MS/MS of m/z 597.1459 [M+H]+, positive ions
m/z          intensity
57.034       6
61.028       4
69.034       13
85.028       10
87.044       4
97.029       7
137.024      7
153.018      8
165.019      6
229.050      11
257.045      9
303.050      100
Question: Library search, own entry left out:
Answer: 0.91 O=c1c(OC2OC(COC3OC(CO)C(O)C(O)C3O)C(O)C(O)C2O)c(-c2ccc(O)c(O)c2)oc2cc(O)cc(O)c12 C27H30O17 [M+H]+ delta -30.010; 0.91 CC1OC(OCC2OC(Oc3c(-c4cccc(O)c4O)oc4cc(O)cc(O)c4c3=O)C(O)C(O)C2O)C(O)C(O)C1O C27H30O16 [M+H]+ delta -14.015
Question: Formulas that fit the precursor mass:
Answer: C26H28O16 (+1.5 ppm), C17H35Cl2FN2O15 (-2.1 ppm), C23H31ClF6N2O3S2 (+2.9 ppm), C27H28F3N2O6PS (+4.8 ppm); 482 CHNOPSFCl formulas within 5 ppm
Question: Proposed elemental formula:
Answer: C26H28O16
Question: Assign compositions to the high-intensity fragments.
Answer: 303.050 C15H11O7+; 257.045 C14H9O5+; 153.018 C7H5O4+; 85.028 C4H5O2+; 69.034 C4H5O+
Question: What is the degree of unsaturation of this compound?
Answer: 13
Question: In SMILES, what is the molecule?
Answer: O=c1c(OC2OC(CO)C(O)C(O)C2OC2OCC(O)(CO)C2O)c(-c2ccc(O)c(O)c2)oc2cc(O)cc(O)c12
Question: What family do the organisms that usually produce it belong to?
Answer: Asteraceae
Question: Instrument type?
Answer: Orbitrap ID-X
Question: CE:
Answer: NCE 60
